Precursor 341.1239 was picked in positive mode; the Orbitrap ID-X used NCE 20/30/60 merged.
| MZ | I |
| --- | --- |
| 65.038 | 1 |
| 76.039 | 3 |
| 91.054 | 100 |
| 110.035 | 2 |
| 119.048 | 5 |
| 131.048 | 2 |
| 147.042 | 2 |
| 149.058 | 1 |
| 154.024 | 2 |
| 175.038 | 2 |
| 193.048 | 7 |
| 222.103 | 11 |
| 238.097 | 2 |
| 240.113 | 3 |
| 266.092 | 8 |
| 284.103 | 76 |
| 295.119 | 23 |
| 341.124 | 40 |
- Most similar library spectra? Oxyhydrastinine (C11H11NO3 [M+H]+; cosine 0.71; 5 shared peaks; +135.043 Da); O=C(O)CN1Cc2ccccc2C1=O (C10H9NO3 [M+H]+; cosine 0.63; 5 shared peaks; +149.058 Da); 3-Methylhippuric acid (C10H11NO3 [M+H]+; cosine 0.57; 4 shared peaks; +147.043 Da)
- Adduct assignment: [M+H]+
- How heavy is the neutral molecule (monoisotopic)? 340.1172
- Possible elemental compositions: C17H16N4O4 (-1.6 ppm), C9H18ClFN8O3 (-2.4 ppm), C10H16N10O2S (-3.6 ppm); 38 CHNOPSFCl formulas within 5 ppm
- From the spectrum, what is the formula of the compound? C17H16N4O4
- What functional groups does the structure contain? carboxylic acid, amide, benzene ring, pyridine
- Canonical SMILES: O=C(O)CNC(=O)c1c(=O)cc(CCc2ccccc2)n2[nH]cnc12
- Molecule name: Enarodustat
